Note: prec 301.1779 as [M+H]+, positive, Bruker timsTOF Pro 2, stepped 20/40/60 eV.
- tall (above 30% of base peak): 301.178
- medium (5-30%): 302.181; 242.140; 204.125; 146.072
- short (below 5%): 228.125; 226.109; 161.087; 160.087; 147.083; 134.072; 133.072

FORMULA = C15H20N6O
FRAGMENTS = 242.140 C13H16N5+, 204.125 C10H14N5+, 146.072 C8H8N3+
RDBE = 9
SMILES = Cc1cc(C)n(-c2ccc(NC3CCC(=O)N(C)C3)nn2)n1
